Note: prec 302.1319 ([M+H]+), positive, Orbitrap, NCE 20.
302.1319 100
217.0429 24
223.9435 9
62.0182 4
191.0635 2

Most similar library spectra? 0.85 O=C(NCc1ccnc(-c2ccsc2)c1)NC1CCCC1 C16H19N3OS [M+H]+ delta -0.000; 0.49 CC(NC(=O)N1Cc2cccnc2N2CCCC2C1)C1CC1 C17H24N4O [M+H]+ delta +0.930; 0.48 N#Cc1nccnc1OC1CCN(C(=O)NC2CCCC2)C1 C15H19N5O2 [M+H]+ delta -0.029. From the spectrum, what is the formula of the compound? C16H19N3OS. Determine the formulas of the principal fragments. 217.0429 C11H9N2OS+. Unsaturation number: 9. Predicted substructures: urea; pyridine; thiophene. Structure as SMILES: O=C(NCc1cncc(-c2cccs2)c1)NC1CCCC1.
